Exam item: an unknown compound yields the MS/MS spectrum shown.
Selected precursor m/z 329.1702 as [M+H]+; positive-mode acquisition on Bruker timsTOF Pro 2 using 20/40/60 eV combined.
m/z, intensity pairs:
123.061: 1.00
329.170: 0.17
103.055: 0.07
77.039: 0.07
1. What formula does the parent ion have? C16H26FN2O2S+
2. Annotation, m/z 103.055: C8H7+
3. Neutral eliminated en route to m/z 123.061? C8H18N2O2S
4. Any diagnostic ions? 77.039 = phenyl
5. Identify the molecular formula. C16H25FN2O2S
6. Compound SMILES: CCC1CN(S(C)(=O)=O)CCC1NCc1ccc(F)c(C)c1
7. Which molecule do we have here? 3-ethyl-N-[(4-fluoro-3-methylphenyl)methyl]-1-methanesulfonylpiperidin-4-amine
